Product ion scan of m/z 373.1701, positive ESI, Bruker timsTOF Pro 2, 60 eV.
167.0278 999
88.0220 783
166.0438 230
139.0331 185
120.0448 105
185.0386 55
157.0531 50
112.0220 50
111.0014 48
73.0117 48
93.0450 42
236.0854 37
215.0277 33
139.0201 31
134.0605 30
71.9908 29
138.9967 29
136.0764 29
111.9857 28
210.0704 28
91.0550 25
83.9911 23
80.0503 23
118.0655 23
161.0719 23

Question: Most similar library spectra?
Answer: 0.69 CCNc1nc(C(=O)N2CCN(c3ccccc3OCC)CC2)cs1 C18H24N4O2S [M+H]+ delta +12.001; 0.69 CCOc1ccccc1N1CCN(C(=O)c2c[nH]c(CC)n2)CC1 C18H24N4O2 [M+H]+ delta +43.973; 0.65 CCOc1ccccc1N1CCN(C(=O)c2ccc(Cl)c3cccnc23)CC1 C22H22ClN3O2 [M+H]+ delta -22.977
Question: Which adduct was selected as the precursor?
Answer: [M+H]+
Question: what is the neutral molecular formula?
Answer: C19H24N4O2S
Question: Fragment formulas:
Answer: 236.0854 C11H14N3OS+; 167.0278 C7H7N2OS+; 166.0438 C7H8N3S+; 139.0331 C6H7N2S+; 134.0605 C8H8NO+; 120.0448 C7H6NO+; 111.0014 C4H3N2S+; 93.0450 C5H5N2+
Question: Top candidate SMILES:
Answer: CCOc1ccccc1N1CCN(C(=O)c2csc(NC3CC3)n2)CC1
